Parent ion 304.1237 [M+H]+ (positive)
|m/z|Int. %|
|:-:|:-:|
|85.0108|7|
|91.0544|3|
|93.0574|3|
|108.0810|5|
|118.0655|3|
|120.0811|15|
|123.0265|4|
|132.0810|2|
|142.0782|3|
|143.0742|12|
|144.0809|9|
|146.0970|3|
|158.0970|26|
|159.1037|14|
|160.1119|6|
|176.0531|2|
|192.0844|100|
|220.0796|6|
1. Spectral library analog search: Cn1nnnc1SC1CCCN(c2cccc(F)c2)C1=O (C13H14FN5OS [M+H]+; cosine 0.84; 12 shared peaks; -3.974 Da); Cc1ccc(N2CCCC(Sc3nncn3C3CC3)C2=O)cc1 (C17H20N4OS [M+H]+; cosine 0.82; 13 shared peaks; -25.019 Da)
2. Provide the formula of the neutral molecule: C14H17N5OS
3. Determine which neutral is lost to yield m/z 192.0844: C3H4N4O
4. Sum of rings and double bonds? 9
5. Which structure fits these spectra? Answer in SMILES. Cc1ccc(N2CCCC(Sc3nnnn3C)C2=O)cc1
6. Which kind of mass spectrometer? Bruker timsTOF Pro 2
7. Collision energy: 40 eV
8. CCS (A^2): 169.9
